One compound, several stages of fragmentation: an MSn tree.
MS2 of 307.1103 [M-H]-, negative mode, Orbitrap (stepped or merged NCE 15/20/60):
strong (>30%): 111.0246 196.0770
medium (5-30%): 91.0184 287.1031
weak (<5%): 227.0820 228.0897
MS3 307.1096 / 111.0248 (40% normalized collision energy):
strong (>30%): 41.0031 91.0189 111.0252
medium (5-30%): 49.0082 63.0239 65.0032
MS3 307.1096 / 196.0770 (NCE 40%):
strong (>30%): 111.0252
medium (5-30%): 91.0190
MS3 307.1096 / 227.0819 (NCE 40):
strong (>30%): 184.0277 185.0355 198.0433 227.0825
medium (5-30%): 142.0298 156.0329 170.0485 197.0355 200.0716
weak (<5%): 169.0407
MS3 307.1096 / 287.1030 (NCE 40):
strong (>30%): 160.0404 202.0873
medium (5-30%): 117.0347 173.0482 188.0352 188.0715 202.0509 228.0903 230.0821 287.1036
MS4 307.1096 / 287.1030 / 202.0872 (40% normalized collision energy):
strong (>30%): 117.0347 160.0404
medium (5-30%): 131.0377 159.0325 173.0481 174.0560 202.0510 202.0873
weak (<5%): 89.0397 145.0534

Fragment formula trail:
C15H16FN2O4-, minus C9H12N2O3 gives C6H4FO-
C15H16FN2O4-, minus C2H6FNO3 gives C13H10NO-
C15H16FN2O4-, minus C2H5FO2 gives C13H11N2O2-
C15H16FN2O4-, minus FH gives C15H15N2O4-, minus C3H3NO2 gives C12H12NO2-
- Formula: C15H17FN2O4
- Tentative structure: CCCN(C(=O)c1c(O)cccc1F)C1CC(=O)N(C)C1=O
